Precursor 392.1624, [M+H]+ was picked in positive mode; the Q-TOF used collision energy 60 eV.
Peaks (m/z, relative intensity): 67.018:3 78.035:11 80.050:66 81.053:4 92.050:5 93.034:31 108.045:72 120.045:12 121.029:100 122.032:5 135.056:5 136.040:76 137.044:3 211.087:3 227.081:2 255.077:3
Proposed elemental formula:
C22H21N3O4
SMILES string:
c1(NC(=O)c2ccc(NC(=O)c3ccn(C)c(=O)c3)cc2)ccc(OCC)cc1
